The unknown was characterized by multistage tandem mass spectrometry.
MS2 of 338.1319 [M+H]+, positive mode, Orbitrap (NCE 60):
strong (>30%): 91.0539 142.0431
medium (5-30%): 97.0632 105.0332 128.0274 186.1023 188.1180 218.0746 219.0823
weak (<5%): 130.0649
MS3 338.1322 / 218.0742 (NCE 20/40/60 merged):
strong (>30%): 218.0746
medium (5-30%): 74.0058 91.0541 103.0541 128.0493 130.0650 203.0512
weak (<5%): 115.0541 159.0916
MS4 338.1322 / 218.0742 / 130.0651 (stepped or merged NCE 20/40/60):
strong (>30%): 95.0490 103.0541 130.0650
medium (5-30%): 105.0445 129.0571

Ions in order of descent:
C19H20N3OS+, minus C8H8O gives C11H12N3S+
1. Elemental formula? C19H19N3OS
2. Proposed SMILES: Cn1c(CCc2ccccc2)nnc1SCC(=O)c1ccccc1
